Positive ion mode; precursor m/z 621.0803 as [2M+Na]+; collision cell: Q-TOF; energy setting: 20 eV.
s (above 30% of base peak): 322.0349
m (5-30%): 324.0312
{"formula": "C13H14FNO2S2"}
